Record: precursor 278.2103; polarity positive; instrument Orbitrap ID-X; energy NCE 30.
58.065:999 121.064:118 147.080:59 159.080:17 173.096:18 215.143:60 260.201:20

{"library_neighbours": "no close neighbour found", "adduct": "[M+H]+", "candidate_formulas": "C12H28ClN5 (-1.1 ppm), C10H24FN7O (+1.4 ppm), C17H27NO2 (-4.2 ppm), C15H26F3N (+4.7 ppm)", "formula": "C17H27NO2", "precursor_ion": "C17H28NO2+", "fragments": "215.143 C15H19O+, 147.080 C10H11O+, 121.064 C8H9O+, 58.065 C3H8N+", "class": "Anisoles", "smiles": "COc1ccc(C(CN(C)C)C2(O)CCCCC2)cc1", "name": "venlafaxine"}
